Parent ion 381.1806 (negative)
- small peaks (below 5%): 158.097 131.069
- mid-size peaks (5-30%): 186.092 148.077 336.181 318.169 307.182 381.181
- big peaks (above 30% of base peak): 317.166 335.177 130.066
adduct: [M+HCOO]-
candidate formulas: C13H28N4O4S (-2.2 ppm), C21H24N2O2 (-4.1 ppm), C12H26FN6O2P (-4.4 ppm); 29 CHNOPSFCl formulas within 10 ppm
formula: C21H24N2O2
fragments: 335.177 C21H23N2O2-, 317.166 C21H21N2O-, 130.066 C9H8N-
smiles: Cc1ccc2c(c1)C(NC(=O)NC1c3ccccc3CC1O)CCC2
instrument: Bruker timsTOF Pro 2
collision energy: 20 eV
ccs: 197.3
